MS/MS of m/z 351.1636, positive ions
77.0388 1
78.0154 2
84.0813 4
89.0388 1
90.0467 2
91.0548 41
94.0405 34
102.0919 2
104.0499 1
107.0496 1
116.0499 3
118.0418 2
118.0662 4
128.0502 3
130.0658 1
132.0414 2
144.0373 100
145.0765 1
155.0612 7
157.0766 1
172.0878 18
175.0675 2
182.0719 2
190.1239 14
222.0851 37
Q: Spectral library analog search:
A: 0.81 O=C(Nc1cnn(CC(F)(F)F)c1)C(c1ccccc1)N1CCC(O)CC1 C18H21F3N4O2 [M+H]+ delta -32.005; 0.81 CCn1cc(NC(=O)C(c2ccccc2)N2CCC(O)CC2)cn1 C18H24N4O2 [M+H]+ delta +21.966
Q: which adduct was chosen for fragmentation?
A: [M+H]+
Q: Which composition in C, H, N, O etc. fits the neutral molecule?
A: C17H20F2N4O2
Q: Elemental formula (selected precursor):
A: C17H21F2N4O2+
Q: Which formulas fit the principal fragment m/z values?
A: 222.0851 C11H10F2N3+, 144.0373 C5H4F2N3+, 91.0548 C7H7+
Q: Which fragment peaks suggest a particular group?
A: 91.0548 = benzyl/tropylium, 84.0813 = tetrahydropyridinium (piperidine type)
Q: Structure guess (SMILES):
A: O=C(Nc1cnn(C(F)F)c1)C(c1ccccc1)N1CCC(O)CC1
Q: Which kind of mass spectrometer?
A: Bruker timsTOF Pro 2
Q: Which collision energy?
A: 60 eV
Q: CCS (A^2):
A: 186.7
